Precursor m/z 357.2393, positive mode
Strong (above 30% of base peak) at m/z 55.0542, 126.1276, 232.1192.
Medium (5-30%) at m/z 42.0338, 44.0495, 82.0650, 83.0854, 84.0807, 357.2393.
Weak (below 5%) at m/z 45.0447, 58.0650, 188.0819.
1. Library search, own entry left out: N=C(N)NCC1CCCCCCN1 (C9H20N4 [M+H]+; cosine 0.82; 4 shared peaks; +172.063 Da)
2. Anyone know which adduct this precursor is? [M+H]+
3. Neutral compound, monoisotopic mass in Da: 356.2325
4. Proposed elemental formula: C19H28N6O
5. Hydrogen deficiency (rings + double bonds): 9
6. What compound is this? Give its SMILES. CCOc1ccc(Nc2nc(N)nc(CN3CC(C)CC(C)C3)n2)cc1
7. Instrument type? Orbitrap ID-X, MSn scans merged into one pseudo-MS2
8. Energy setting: merged NCE 20/40/45/60
